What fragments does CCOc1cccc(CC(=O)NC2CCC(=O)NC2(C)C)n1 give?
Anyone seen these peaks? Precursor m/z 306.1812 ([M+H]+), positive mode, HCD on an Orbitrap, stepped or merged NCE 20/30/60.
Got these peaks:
ABUNDANT, > 30 %: 80.0492 126.0547 126.0912 154.0862 164.0706 288.1710 306.1814
LESS ABUNDANT, 5–30 %: 53.0384 55.0176 55.0540 72.0805 81.0332 84.0805 98.0962 108.0442 135.0552 136.0392 163.0866 181.0973
